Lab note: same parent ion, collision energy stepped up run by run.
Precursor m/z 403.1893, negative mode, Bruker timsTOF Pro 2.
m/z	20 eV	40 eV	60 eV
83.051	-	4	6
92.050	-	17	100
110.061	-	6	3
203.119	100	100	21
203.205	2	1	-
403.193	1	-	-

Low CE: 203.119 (C12H15N2O-) most intense. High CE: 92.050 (C6H6N-) most intense.
{"adduct": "[M-H]-", "fragments": "203.119 C12H15N2O-, 92.050 C6H6N-", "formula": "C22H24N6O2", "smiles": "C(NC(=O)N1CCCC(C(=O)Nc2ccccc2)C1)c1ccnc(-n2cccn2)c1"}
